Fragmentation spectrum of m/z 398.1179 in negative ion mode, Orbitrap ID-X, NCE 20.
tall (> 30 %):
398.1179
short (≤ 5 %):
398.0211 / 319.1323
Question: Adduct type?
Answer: [M-H]-
Question: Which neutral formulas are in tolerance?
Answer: C20H21N3O4S (-0.3 ppm), C9H24ClF2N7O4S (-3.8 ppm), C12H20ClF2N7O4 (+4.6 ppm); 79 CHNOPSFCl formulas within 5 ppm
Question: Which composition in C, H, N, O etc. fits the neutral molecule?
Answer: C20H21N3O4S
Question: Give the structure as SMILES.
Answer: c1(C)cc(S(=O)(=O)Nc2cccc(-c3ccc(=O)n(C)n3)c2)c(C)cc1OC
